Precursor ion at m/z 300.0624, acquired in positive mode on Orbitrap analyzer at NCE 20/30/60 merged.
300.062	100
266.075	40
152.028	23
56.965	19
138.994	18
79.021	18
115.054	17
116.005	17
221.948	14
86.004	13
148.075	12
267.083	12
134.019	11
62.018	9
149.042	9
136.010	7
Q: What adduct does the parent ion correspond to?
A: [M+H-H2O]+
Q: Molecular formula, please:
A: C15H15N3OS2
Q: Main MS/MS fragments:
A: 152.028 C6H6N3S+, 149.042 C9H9S+, 136.010 C6H4N2S+, 134.019 C8H6S+
Q: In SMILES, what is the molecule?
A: OC(CNc1nc2cnccc2s1)(c1cccs1)C1CC1
Q: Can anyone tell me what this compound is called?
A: 1-cyclopropyl-2-({[1,3]thiazolo[4,5-c]pyridin-2-yl}amino)-1-(thiophen-2-yl)ethan-1-ol
